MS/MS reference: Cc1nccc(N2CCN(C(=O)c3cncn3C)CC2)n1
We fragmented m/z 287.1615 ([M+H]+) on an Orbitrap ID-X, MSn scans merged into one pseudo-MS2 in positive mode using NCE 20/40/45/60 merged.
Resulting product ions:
strong (>30%): 109.040 287.162
medium (5-30%): 54.034 81.045 109.076 127.050 136.087 178.098
weak (<5%): 68.049 70.065 95.060 152.082 179.129
